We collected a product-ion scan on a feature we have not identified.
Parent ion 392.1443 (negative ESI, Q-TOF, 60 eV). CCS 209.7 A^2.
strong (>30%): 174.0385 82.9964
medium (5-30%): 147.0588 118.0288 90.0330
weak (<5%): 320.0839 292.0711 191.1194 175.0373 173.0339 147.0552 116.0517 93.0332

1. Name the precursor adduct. [M-H]-
2. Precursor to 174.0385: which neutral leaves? C12H14N2O2
3. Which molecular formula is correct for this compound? C22H23N3O2S
4. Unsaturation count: 13
5. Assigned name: N-[4-(diethylcarbamoyl)phenyl]-2-methyl-6-(thiophen-2-yl)pyridine-3-carboxamide
6. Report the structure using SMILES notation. CCN(CC)C(=O)c1ccc(NC(=O)c2ccc(-c3cccs3)nc2C)cc1
